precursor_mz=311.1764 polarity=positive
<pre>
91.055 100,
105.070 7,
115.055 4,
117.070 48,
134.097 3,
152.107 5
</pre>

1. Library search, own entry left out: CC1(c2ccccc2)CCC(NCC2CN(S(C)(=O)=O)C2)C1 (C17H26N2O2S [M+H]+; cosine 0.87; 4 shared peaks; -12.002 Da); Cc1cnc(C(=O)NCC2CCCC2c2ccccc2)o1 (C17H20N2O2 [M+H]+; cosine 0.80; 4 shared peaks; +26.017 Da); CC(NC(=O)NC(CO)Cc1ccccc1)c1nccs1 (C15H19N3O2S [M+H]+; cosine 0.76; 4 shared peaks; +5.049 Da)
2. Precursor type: [M+H]+
3. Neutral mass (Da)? 310.1681
4. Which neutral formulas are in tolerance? C19H22N2O2 (+3.2 ppm), C16H26ClF3 (+5.2 ppm), C14H22F4N2O (+7.4 ppm), C24H22 (-9.8 ppm); 26 CHNOPSFCl formulas within 10 ppm
5. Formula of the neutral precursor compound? C19H22N2O2
6. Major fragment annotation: 152.107 C9H14NO+; 117.070 C9H9+; 115.055 C9H7+; 105.070 C8H9+; 91.055 C7H7+
7. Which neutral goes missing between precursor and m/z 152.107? C10H9NO
8. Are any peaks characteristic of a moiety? 91.055 = benzyl/tropylium
9. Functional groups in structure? alcohol; urea; benzene ring
10. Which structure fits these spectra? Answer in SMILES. O=C(NC(CO)Cc1ccccc1)NC1Cc2ccccc2C1
11. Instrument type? Bruker timsTOF Pro 2
12. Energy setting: 40 eV
13. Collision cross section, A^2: 173.4
